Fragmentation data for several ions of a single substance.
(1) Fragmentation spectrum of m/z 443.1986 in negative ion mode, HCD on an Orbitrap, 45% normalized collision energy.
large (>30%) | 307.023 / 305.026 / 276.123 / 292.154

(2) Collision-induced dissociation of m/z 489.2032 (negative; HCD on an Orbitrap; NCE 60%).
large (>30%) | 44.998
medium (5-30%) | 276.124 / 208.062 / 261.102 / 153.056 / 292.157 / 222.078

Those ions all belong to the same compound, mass 444.2059 from 443.1986 as [M-H]-; 444.2050 from 489.2032 as [M+HCOO]-.
Empirical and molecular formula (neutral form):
C24H29FN2O5
Interpreted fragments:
from the [M+HCOO]- precursor, 276.124 C15H18NO4-, 208.062 C10H10NO4-, 153.056 C8H9O3-
Identify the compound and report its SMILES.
COc1cc(C(=O)N2CCCC(C)(C(=O)NCc3ccc(F)cc3)C2)cc(OC)c1OC
